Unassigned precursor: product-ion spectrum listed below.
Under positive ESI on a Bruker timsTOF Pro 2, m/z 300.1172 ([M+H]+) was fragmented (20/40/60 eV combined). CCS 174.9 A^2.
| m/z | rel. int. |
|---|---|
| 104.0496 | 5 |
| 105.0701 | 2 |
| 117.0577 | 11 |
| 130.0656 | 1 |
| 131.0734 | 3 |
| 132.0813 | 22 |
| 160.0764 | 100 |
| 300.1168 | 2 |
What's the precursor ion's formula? C16H18N3OS+. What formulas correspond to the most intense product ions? 160.0764 C10H10NO+, 132.0813 C9H10N+, 117.0577 C8H7N+. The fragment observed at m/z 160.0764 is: C10H10NO+. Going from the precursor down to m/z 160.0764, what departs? C6H8N2S. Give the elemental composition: C16H17N3OS. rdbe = 10. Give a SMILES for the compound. O=C(Nc1nc(C2CC2)cs1)c1ccc2c(c1)CCCN2. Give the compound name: N-(4-cyclopropyl-1,3-thiazol-2-yl)-1,2,3,4-tetrahydroquinoline-6-carboxamide.
